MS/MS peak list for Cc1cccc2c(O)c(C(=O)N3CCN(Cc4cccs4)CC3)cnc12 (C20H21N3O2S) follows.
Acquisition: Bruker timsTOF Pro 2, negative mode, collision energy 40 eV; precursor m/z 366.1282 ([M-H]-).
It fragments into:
Ion m/z: 366.1284, 171.0693, 157.0535, 268.1095, 185.0482, 282.1246, 214.0745, 184.0773, 158.0612, 213.0670, 199.0879, 241.0989, 213.1033, 227.0831
Int.: 100, 90, 43, 36, 8, 8, 7, 7, 7, 6, 6, 6, 5, 4
